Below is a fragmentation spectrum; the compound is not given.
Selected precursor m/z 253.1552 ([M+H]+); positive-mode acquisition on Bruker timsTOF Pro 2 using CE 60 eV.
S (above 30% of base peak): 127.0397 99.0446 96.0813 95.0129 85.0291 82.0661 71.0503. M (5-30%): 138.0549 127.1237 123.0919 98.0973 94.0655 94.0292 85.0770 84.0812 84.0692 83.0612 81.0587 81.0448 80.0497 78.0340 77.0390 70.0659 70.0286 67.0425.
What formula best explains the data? C13H20N2O3. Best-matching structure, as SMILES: COC(=O)C1CC1C(=O)N1CCN(C2CC2)CC1.
